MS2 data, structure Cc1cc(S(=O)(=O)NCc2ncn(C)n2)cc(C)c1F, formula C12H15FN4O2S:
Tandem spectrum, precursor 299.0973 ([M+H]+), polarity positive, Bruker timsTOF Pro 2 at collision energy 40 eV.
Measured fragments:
123.061 [100] | 96.056 [71] | 103.055 [26] | 69.045 [19] | 77.039 [13] | 97.052 [9] | 151.067 [6]
Ion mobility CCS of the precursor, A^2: 170.4
